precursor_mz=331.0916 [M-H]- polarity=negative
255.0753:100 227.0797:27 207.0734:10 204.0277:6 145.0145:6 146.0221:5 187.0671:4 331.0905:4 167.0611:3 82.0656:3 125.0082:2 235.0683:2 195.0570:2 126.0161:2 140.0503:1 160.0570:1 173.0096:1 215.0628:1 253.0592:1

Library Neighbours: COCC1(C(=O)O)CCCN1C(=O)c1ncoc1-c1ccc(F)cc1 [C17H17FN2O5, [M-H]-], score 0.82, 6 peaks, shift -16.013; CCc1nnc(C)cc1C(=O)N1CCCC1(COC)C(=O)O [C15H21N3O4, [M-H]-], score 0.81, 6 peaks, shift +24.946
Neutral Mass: 332.0984
Candidate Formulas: C14H15F3N2O4 (+1.5 ppm), C25H13F (-3.8 ppm), C9H16ClF3N6O2 (+4.0 ppm); 79 CHNOPSFCl formulas within 10 ppm
Formula: C14H15F3N2O4
Fragments: 255.0753 C12H10F3N2O-; 227.0797 C11H10F3N2-; 145.0145 C6H2F3N-
Smiles: COCC1(C(=O)O)CCCN1C(=O)c1ccc(C(F)(F)F)cn1
Instrument: Bruker timsTOF Pro 2
Collision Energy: stepped 20/40/60 eV
Ccs: 168.7
